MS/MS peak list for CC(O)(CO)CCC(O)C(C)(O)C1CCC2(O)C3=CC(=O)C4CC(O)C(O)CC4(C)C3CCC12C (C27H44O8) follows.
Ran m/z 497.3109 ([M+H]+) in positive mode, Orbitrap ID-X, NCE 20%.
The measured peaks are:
195.1379	35	C12H19O2+
371.2221	61	C23H31O4+
385.2385	24	C24H33O4+
425.2699	36	C27H37O4+
443.2802	100	C27H39O5+
461.2898	48	C27H41O6+
